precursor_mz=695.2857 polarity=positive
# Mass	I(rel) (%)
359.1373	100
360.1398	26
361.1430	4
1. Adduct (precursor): [2M+Na]+
2. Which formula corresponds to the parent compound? C20H20N2O3
3. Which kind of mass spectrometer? Bruker timsTOF Pro 2
4. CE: 20 eV
5. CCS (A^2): 258.3
